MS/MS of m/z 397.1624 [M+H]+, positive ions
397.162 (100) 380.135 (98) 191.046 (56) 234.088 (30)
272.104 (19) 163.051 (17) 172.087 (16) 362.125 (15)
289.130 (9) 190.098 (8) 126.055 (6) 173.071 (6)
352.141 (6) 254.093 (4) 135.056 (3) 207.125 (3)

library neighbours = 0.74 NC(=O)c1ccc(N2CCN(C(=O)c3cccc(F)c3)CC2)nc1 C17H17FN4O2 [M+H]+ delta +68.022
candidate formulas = C19H20N6O4 (+1.3 ppm), C15H28ClF3O6 (+6.2 ppm), C14H26F2N6OS2 (-6.6 ppm), C21H24ClF3N2 (-7.3 ppm), C16H30ClN2O5P (-7.5 ppm); 129 CHNOPSFCl formulas within 10 ppm
formula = C19H20N6O4
fragments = 380.135 C19H18N5O4+, 234.088 C11H12N3O3+, 191.046 C9H7N2O3+
smiles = NC(=O)c1cccnc1N1CCN(C(=O)CCc2nc(-c3ccoc3)no2)CC1
name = 2-(4-{3-[3-(furan-3-yl)-1,2,4-oxadiazol-5-yl]propanoyl}piperazin-1-yl)pyridine-3-carboxamide
instrument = Bruker timsTOF Pro 2
collision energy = 20 eV
ccs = 187.7
